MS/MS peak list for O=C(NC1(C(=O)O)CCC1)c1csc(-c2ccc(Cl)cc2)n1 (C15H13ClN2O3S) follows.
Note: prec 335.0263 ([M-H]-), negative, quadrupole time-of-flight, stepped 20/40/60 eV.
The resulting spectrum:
minor [0-5%]: 255.060 [C14H11N2OS-],154.033,126.001
moderate [5-30%]: 306.995 [C13H8ClN2O3S-],291.036 [C14H12ClN2OS-],263.005 [C12H8ClN2OS-],219.999,169.983
major [30-100%]: 335.026 [C15H12ClN2O3S-],193.984 [C9H5ClNS-]
